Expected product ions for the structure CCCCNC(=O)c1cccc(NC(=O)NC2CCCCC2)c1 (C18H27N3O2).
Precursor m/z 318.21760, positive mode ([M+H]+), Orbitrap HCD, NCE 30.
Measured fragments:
219.11291 100 C12H15N2O2+
236.13943 94 C12H18N3O2+
245.12859 57 C14H17N2O2+
100.11172 49 C6H14N+
163.04996 38 C8H7N2O2+
193.13339 12 C11H17N2O+
146.02339 11 C8H4NO2+
83.08522 9 C6H11+
318.21808 7 C18H28N3O2+
94.06474 5 C6H8N+
120.04421 4 C7H6NO+
